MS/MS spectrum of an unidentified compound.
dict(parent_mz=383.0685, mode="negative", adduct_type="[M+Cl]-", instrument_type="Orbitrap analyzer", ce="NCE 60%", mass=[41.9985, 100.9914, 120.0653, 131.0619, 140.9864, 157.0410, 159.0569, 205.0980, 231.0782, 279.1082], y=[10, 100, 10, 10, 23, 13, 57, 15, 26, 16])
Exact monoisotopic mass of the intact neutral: 348.0989
Precursor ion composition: C16H17Cl2N4O3-
Assigned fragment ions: 205.0980 C11H13N2O2-; 159.0569 C9H7N2O-; 157.0410 C9H5N2O-; 140.9864 C5H2ClN2O-; 131.0619 C8H7N2-; 100.9914 C3H2ClN2-; 41.9985 CNO-
Identify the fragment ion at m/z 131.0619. C8H7N2-
Precursor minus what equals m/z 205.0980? C5H4Cl2N2O
Class-specific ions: 41.9985 = cyanate
What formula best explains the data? C16H17ClN4O3
Hydrogen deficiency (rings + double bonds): 10
Which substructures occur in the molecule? amide, methoxy, benzene ring, pyrazole, aryl chloride
Write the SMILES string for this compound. COCC(=O)N1CCc2cc(NC(=O)Cn3cc(Cl)cn3)ccc21
